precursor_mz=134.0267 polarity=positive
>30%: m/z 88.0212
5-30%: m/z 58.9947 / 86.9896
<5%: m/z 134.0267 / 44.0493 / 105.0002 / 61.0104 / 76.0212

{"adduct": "[M+H]+", "candidate_formulas": "C4H7NO2S (-2.5 ppm)", "formula": "C4H7NO2S", "fragments": "88.0212 C3H6NS+; 86.9896 C3H3OS+; 58.9947 C2H3S+", "neutral_losses": "CH2O2 (formic acid (or H2O + CO)) to 88.0212, C2H5NO2 (glycine) to 58.9947", "class": "Carboxylic acids and derivatives", "smiles": "O=C(O)C1CSCN1", "name": "Timonacic", "instrument": "Orbitrap ID-X", "collision_energy": "NCE 30"}
